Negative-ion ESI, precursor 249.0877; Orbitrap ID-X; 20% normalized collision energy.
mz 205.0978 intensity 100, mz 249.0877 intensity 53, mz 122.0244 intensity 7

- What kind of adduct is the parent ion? [M-H]-
- What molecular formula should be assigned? C12H14N2O4
- Product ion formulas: 205.0978 C11H13N2O2-, 122.0244 C6H4NO2-
- Which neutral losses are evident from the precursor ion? CO2 (carbon dioxide) to 205.0978
- What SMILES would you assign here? O=C(NCC1CCCO1)c1ccnc(C(=O)O)c1
